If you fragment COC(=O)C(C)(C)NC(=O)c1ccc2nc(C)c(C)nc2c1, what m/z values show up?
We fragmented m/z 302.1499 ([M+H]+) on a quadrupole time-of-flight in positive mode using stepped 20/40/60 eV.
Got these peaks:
302.1517;100 = C16H20N3O3+
242.1296;31 = C14H16N3O+
227.1058;6
226.0994;2 = C13H12N3O+
214.1344;14 = C13H16N3+
202.0983;8 = C11H12N3O+
201.1030;5
197.1079;4
185.0723;23 = C11H9N2O+
173.1081;14
158.0842;38 = C10H10N2+
157.0767;13 = C10H9N2+
117.0578;3
